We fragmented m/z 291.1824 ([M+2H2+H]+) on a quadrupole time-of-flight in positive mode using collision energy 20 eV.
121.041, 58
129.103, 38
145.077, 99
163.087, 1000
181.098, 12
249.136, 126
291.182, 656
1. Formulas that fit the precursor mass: C15H18N4O2 (+3.0 ppm), C7H23ClN8S (-5.8 ppm), C14H22O6 (+7.6 ppm); 23 CHNOPSFCl formulas within 10 ppm
2. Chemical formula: C15H18N4O2
3. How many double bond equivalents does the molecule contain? 9
4. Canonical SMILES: COc1ccc(C#N)cc1CN1CCN2C(=O)NCC2C1
